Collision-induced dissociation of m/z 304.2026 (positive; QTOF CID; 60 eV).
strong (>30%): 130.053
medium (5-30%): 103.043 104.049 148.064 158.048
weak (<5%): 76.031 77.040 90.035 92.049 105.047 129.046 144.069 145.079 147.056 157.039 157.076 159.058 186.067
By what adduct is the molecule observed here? [M+H]+. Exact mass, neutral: 303.1947. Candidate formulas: C10H25N9S (-0.1 ppm), C17H25N3O2 (+2.1 ppm), C15H30NO3P (-3.3 ppm), C12H25F4N3O (+6.4 ppm), C14H29N3O2S (-9.0 ppm); 10 CHNOPSFCl formulas within 10 ppm. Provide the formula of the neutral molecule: C17H25N3O2. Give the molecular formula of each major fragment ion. 158.048 C9H6N2O+, 148.064 C8H8N2O+, 130.053 C8H6N2+. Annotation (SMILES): CCC(CC)CN(CC)C(=O)c1ccc2[nH]c(CO)nc2c1. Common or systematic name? N-ethyl-N-(2-ethylbutyl)-2-(hydroxymethyl)-1H-1,3-benzodiazole-5-carboxamide.
